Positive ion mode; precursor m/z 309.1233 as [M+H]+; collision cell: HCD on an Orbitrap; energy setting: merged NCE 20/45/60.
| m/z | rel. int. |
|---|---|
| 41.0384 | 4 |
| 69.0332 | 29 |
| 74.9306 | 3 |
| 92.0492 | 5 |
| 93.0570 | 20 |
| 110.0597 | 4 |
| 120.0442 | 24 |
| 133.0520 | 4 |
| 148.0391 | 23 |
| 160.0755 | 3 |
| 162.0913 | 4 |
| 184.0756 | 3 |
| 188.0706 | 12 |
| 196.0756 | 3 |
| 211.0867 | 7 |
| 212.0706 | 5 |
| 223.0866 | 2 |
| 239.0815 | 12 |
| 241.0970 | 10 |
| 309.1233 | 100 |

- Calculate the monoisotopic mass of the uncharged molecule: 308.1161
- Looking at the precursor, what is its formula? C18H17N2O3+
- Peak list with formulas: 241.0970 C14H13N2O2+, 239.0815 C14H11N2O2+, 211.0867 C13H11N2O+, 188.0706 C11H10NO2+, 148.0391 C8H6NO2+, 120.0442 C7H6NO+, 93.0570 C6H7N+, 69.0332 C4H5O+
- Determine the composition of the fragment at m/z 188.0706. C11H10NO2+
- Product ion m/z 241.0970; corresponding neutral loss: C4H4O
- Which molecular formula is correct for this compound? C18H16N2O3
- Number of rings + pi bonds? 12
- Key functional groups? amide; lactam; benzene ring
- Translate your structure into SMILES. Cc1ccc2c(c1)NC(=O)c1cc(NC(=O)C3CC3)ccc1O2
